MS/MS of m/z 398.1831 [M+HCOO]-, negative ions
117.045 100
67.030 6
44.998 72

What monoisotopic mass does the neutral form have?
353.1852
Candidate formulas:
C19H31NOS2 (+0.5 ppm), C19H23N5O2 (-0.8 ppm), C16H27ClF3N3 (+1.0 ppm), C13H29Cl2N7 (-3.5 ppm); 17 CHNOPSFCl formulas within 5 ppm
Which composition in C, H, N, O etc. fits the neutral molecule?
C19H23N5O2
What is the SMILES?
O=C(CCn1ccc2cccnc21)NC1CC(Cn2cccn2)CC1O
Which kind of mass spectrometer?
Orbitrap ID-X
CE:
NCE 60
